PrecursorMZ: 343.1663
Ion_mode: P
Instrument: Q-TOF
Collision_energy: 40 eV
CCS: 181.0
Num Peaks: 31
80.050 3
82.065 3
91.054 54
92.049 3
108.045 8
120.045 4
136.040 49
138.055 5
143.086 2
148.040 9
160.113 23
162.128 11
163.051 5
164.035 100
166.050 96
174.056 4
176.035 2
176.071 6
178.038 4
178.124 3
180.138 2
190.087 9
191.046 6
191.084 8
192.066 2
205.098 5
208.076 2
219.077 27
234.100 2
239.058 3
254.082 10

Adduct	[M+H]+
Candidate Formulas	C14H25F3N2O2S (+0.4 ppm), C9H23FN8O3S (-2.2 ppm), C19H22N2O4 (+3.1 ppm), C9H20F6N6O (-3.7 ppm); 55 CHNOPSFCl formulas within 10 ppm
Formula	C19H22N2O4
Fragments	254.082 C15H12NO3+; 219.077 C11H11N2O3+; 166.050 C8H8NO3+; 164.035 C8H6NO3+; 162.128 C11H16N+; 160.113 C11H14N+; 136.040 C7H6NO2+; 91.054 C7H7+
Name	5-[benzyl(2-hydroxy-2-methylpropyl)carbamoyl]-6-methylpyridine-3-carboxylic acid
Smiles	Cc1ncc(C(=O)O)cc1C(=O)N(Cc1ccccc1)CC(C)(C)O
